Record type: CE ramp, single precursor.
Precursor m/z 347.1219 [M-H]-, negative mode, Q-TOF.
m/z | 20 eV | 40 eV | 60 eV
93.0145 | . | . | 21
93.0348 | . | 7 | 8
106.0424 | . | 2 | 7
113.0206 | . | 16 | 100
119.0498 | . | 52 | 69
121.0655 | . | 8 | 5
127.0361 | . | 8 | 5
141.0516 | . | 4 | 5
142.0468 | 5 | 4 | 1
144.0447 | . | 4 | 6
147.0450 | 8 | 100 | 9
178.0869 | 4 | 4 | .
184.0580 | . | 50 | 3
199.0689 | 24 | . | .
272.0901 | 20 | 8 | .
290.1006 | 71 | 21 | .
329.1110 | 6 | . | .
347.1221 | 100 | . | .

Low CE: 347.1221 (C18H17F2N2O3-) most intense. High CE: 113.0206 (C6H3F2-) most intense.
{"fragments": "290.1006 C16H14F2NO2-, 272.0901 C16H12F2NO-, 199.0689 C9H9F2N2O-, 184.0580 C9H8F2NO-, 147.0450 C9H7O2-, 119.0498 C8H7O-, 113.0206 C6H3F2-, 93.0145 C6H2F-", "formula": "C18H18F2N2O3", "smiles": "CNC(=O)C(NC(=O)CCc1ccccc1O)c1ccc(F)c(F)c1", "name": "N-[(3,4-difluorophenyl)(methylcarbamoyl)methyl]-3-(2-hydroxyphenyl)propanamide"}
